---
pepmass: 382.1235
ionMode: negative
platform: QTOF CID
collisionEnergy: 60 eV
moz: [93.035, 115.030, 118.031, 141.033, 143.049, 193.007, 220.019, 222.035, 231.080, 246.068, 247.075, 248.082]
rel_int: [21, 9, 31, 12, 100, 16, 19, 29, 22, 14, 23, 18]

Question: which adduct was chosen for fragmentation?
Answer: [M-H]-
Question: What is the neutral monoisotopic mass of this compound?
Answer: 383.1304
Question: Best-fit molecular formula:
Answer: C20H21N3O3S
Question: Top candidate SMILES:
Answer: CS(=O)(=O)c1ccc2ncnc(NCc3ccccc3OC3CCC3)c2c1
